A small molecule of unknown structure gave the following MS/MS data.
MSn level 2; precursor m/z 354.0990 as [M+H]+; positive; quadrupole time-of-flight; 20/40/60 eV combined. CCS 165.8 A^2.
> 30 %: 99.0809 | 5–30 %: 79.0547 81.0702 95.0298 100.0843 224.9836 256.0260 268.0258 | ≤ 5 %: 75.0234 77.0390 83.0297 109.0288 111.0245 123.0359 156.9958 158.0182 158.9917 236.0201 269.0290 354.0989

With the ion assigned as [M+H]+, the free molecule has mass 354.0990 - 1.0073 = 353.0917.
Taking C14H18F3NO4S from the 98 candidates at 10 ppm (+2.4 ppm error, RDBE 5).
With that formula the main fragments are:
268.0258 C9H9F3NO3S+, loss of C5H10O
256.0260 C8H9F3NO3S+, loss of C6H10O
224.9836 C7H4F3O3S+, loss of C7H15NO
156.9958 C6H5O3S+, loss of C8H14F3NO
99.0809 C6H11O+, loss of C8H8F3NO3S
81.0702 C6H9+, loss of C8H10F3NO4S
79.0547 C6H7+, loss of C8H12F3NO4S
These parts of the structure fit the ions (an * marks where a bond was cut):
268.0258 *CN(C)S(=O)(=O)c1ccccc1OC(F)(F)F
256.0260 *N(C)S(=O)(=O)c1ccccc1OC(F)(F)F
224.9836 *S(=O)(=O)c1ccccc1OC(F)(F)F
156.9958 *Oc1ccccc1S(*)(=O)=O
Final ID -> N(C)(CC1CCOCC1)S(=O)(=O)c1ccccc1OC(F)(F)F | C14H18F3NO4S
